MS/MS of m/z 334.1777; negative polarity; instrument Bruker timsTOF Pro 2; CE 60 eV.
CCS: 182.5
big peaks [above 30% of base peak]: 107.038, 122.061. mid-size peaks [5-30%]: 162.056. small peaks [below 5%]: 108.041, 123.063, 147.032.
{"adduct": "[M-H]-", "formula": "C17H25N3O4", "smiles": "COc1cccc(NC(=O)C(C)N(C)CC(=O)N2CCOCC2)c1", "name": "N-(3-methoxyphenyl)-2-{methyl[2-(morpholin-4-yl)-2-oxoethyl]amino}propanamide"}
